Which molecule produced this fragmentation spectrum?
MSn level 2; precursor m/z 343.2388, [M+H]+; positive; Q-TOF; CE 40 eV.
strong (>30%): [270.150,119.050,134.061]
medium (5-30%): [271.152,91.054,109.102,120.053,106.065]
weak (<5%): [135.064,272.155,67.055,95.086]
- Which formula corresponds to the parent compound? C21H30N2O2
- Structure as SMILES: CCC(C)NC(=O)c1cccc(CNC(=O)CC2CC3CCC2C3)c1
